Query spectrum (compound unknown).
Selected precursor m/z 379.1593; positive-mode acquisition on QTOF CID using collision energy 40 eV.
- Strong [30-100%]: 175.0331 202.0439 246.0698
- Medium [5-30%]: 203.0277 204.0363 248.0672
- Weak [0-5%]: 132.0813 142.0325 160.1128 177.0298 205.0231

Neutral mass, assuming [M+H]+: 379.1593 - 1.0073 = 378.1520 Da.
Formula: C21H22N4OS, +1.6 ppm, RDBE 13 (one of 108 candidates at 10 ppm).
Sub-formulas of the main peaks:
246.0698 C12H12N3OS+, loss of C9H11N
204.0363 C10H8N2OS+, loss of C11H15N2
203.0277 C10H7N2OS+, loss of C11H16N2
202.0439 C10H8N3S+, loss of C11H15NO
175.0331 C9H7N2S+, loss of C12H16N2O
160.1128 C11H14N+, loss of C10H9N3OS
132.0813 C9H10N+, loss of C12H13N3OS
Fragment-to-structure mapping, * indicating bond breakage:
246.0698 *CCNC(=O)Cc1csc(-c2cccnc2)n1
204.0363 *C(=O)Cc1csc(-c2cccnc2)n1
203.0277 *C(=O)Cc1csc(-c2cccnc2)n1
175.0331 *Cc1csc(-c2cccnc2)n1
Answer: C21H22N4OS, c12ccccc1N(CCNC(=O)Cc1csc(-c3cccnc3)n1)CCC2
Similar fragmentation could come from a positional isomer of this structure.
